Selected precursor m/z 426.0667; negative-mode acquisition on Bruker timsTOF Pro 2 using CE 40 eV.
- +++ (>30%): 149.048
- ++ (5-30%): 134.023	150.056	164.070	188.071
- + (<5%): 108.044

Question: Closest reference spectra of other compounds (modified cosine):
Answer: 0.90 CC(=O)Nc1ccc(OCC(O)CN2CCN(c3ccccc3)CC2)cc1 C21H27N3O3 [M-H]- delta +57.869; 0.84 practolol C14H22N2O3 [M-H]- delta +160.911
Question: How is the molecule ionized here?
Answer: [M+HCOO]-
Question: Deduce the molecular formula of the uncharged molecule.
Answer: C16H20BrN3O3
Question: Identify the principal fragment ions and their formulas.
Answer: 188.071 C11H10NO2-; 150.056 C8H8NO2-; 149.048 C8H7NO2-; 134.023 C7H4NO2-; 108.044 C6H6NO-
Question: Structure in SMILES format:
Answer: CC(=O)Nc1ccc(OCC(O)Cn2nc(C)c(Br)c2C)cc1
Question: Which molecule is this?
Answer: N-{4-[3-(4-bromo-3,5-dimethyl-1H-pyrazol-1-yl)-2-hydroxypropoxy]phenyl}acetamide
